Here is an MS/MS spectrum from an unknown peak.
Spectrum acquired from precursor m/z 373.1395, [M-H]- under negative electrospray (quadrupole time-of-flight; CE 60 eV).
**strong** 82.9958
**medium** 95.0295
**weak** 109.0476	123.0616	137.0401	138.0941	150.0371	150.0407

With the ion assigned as [M-H]-, the free molecule has mass 373.1395 + 1.0073 = 374.1468.
Taking C20H23FN2O2S from the 106 candidates at 10 ppm (+0.9 ppm error, RDBE 10).
Assigned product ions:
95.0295 C6H4F-, loss of C14H18N2O2S
82.9958 C4H3S-, loss of C16H19FN2O2
Pieces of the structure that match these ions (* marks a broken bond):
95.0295 *c1ccc(F)cc1
82.9958 *c1cccs1
Verdict: O=C(CCNC(=O)c1cccs1)NC(c1ccc(F)cc1)C1CCCC1 (formula C20H23FN2O2S).
